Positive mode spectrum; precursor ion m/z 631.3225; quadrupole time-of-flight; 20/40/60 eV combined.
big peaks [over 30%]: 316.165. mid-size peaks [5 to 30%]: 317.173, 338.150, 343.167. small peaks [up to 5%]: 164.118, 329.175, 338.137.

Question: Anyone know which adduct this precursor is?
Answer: [2M+H]+
Question: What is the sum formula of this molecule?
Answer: C17H21N3O3
Question: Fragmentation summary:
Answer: 316.165 C17H22N3O3+
Question: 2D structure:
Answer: COC(=O)C1CCc2nnc(CCOc3ccccc3)n2CC1
Question: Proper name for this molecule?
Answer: methyl 3-(2-phenoxyethyl)-5H,6H,7H,8H,9H-[1,2,4]triazolo[4,3-a]azepine-7-carboxylate
